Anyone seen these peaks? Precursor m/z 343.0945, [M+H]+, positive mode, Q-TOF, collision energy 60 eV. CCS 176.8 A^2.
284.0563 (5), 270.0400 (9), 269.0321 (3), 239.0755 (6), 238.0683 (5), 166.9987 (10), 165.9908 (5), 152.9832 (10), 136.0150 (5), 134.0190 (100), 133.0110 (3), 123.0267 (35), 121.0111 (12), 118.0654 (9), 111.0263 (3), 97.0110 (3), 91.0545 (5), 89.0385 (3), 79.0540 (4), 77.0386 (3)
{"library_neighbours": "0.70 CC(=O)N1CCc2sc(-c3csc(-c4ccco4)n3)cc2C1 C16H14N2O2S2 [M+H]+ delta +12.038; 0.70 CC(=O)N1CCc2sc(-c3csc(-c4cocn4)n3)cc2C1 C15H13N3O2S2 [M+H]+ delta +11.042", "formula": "C18H18N2OS2", "precursor_ion": "C18H19N2OS2+", "fragments": "284.0563 C16H14NS2+; 270.0400 C15H12NS2+; 111.0263 C6H7S+; 91.0545 C7H7+; 79.0540 C6H7+; 77.0386 C6H5+", "groups": "amide; benzene ring; thiophene; thiazole", "smiles": "CC(=O)NCCc1ccc(-c2csc(-c3ccc(C)cc3)n2)s1", "name": "N-(2-{5-[2-(4-methylphenyl)-1,3-thiazol-4-yl]thiophen-2-yl}ethyl)acetamide"}
